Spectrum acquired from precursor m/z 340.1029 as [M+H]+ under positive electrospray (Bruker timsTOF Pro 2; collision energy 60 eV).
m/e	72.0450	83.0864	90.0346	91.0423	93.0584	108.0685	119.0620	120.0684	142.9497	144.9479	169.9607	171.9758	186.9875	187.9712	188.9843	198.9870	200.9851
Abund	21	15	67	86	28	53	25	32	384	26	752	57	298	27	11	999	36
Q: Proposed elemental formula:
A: C15H22BrN3O
Q: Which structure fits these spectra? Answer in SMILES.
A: Cc1nc(NCCC(=O)NC2CCCCC2)ccc1Br
